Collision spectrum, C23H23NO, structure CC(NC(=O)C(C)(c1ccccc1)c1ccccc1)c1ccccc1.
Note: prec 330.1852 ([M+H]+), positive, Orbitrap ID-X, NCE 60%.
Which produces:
strong (>30%): 105.069 120.080
medium (5-30%): 103.054 181.101 148.075 79.054 166.078
weak (<5%): 42.034 193.088 95.049 131.049
